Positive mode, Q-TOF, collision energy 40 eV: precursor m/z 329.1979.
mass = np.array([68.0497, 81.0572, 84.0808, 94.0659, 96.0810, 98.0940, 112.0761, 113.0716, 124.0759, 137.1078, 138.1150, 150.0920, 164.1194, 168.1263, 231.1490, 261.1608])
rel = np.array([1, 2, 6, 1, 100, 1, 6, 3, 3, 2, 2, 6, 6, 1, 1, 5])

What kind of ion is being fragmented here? [M+H]+
Empirical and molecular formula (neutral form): C18H24N4O2
Name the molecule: N-(2-phenoxyethyl)-2-{2-[(1H-pyrazol-1-yl)methyl]pyrrolidin-1-yl}acetamide
Deduced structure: O=C(CN1CCCC1Cn1cccn1)NCCOc1ccccc1
